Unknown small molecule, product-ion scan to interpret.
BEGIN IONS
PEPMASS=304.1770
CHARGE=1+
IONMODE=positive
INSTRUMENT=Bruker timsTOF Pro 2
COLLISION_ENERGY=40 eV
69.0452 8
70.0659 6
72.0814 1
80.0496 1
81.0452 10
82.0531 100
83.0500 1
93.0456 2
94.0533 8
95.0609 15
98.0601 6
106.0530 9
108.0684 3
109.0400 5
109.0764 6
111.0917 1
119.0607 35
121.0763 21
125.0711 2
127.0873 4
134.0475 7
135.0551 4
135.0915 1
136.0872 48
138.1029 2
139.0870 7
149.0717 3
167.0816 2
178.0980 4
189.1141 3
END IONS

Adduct [M+H]+ -> M = 304.1770 - 1.0073 = 303.1697 Da
Of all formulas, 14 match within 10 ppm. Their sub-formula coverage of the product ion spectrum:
C15H21N5O2 +0.7 ppm, 92%
C12H22FN5O3 -3.1 ppm, 79%
C10H22ClN9 +3.5 ppm, 70%
C13H26N3O3P -4.8 ppm, 80%
C13H20F3N5 +8.7 ppm, 80%
C15H21N5O2 accounts for m/z 149.0717 as C8H9N2O+, something the runner-up C13H20F3N5 cannot do.
Record: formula C15H21N5O2; mass accuracy +0.7 ppm; RDBE 8; chosen by fragment support.
Here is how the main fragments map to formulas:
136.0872 C7H10N3+, loss of C8H12N2O2
121.0763 C7H9N2+, loss of C8H13N3O2
119.0607 C7H7N2+, loss of C8H15N3O2
95.0609 C5H7N2+, loss of C10H15N3O2
82.0531 C4H6N2+, loss of C11H16N3O2
Candidate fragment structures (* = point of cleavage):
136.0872 *N1CCCC1c1ncc[nH]1
121.0763 *CCCC(*)c1ncc[nH]1
119.0607 *CCCC(*)c1ncc[nH]1
82.0531 *C(*)c1ncc[nH]1
Final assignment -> 1-[2-(1H-imidazol-2-yl)pyrrolidin-1-yl]-2-[(1,3,5-trimethyl-1H-pyrazol-4-yl)oxy]ethan-1-one, C15H21N5O2, Cc1nn(C)c(C)c1OCC(=O)N1CCCC1c1ncc[nH]1
